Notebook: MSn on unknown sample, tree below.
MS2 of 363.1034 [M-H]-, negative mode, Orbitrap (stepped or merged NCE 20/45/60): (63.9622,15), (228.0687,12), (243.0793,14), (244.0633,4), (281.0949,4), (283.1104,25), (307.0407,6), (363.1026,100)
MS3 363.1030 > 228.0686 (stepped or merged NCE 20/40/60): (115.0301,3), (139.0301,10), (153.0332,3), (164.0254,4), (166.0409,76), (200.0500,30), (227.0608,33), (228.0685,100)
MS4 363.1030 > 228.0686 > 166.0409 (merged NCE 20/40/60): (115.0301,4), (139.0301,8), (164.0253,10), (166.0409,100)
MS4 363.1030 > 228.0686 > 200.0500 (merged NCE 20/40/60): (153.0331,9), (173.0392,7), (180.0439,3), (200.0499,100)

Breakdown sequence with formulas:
C15H16FN6O2S- -(C4H9NO2S)-> C11H7FN5- -(CH2N)-> C10H5FN4-
Which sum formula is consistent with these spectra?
C15H17FN6O2S
Into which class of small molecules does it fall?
Bipyridines and oligopyridines
Write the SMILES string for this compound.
CC(C)(C)NS(=O)(=O)c1cncc(-c2cc(F)c3nc(N)nn3c2)c1
